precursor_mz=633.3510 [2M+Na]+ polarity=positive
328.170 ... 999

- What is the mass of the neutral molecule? 305.1803
- Empirical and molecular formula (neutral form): C15H25F2NO3
- Instrument: Bruker timsTOF Pro 2
- Collision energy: 20 eV
- Collision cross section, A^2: 227.9
